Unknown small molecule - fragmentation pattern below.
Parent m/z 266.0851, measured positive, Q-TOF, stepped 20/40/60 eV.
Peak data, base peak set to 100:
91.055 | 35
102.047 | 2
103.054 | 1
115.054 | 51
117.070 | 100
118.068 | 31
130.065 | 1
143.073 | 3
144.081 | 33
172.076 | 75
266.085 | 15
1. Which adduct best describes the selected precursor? [M+H]+
2. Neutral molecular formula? C13H15NO3S
3. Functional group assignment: benzene ring
4. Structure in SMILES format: CCS(=O)(=O)Cc1coc(-c2ccc(C)cc2)n1
